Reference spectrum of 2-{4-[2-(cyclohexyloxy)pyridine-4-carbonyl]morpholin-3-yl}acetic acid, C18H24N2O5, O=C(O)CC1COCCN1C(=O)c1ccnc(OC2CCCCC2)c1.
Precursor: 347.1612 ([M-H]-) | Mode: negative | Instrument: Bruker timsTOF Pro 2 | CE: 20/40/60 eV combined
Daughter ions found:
* 303.172  100 (C17H23N2O3-)
* 347.161  84 (C18H23N2O5-)
* 93.023  36 (C5H3NO-)
* 176.108  34 (C11H14NO-)
* 245.130  13 (C14H17N2O2-)
